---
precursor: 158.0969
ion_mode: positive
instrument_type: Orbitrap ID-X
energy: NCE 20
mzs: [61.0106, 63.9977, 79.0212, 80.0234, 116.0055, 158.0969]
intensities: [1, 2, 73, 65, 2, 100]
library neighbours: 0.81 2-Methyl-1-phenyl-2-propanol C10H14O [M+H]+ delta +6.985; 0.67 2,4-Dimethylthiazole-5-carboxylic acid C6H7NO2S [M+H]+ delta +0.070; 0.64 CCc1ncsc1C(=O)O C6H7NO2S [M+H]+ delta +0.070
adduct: [M+H]+
candidate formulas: C11H11N (+3.0 ppm), C8H12FNO (-4.3 ppm)
formula: C11H11N
